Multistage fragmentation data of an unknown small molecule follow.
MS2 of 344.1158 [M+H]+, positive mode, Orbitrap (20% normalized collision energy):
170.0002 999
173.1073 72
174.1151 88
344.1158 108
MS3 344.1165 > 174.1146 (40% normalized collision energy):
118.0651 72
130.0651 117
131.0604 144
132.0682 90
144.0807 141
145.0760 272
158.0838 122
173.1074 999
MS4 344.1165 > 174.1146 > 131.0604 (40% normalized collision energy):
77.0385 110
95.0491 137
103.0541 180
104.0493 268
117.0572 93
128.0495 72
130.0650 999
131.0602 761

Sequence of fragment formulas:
C18H19ClN3O2+ -(C7H5ClNO2)-> C11H14N2+ -(C3H7)-> C8H7N2+
- So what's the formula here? C18H18ClN3O2
- What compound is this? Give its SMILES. COc1ncc(C(=O)N2CCN(C3CC3)c3ccccc32)cc1Cl
